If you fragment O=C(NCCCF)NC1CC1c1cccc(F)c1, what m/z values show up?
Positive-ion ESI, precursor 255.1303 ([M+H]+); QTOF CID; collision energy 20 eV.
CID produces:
> Mz 109.046 Int 12
> Mz 135.061 Int 19
> Mz 152.087 Int 100
